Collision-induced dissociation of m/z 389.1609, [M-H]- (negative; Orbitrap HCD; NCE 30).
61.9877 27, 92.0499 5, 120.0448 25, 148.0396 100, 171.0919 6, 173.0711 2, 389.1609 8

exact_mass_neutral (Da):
390.1692
Candidate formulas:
C22H22N4O3 (-2.6 ppm), C15H27F4N2O3P (-3.5 ppm), C13H29F2N4O3PS (+4.0 ppm), C15H22N10OS (-4.4 ppm); 55 CHNOPSFCl formulas within 5 ppm
From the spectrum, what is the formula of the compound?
C22H22N4O3
Groups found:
amide; benzene ring; pyrazole
Inferred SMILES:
Cc1c(-c2ccccc2)c(C)nn1CCNC(=O)Cn1c(=O)oc2ccccc21
